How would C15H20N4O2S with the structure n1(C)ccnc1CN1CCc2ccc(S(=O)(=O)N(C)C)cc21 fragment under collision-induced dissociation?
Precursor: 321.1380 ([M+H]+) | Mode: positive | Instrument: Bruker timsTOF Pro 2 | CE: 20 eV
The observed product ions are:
95.061 100 C5H7N2+
276.081 73 C13H14N3O2S+
321.139 25 C15H21N4O2S+
212.119 7 C13H14N3+
239.086 6 C11H15N2O2S+
Ion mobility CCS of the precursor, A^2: 175.5
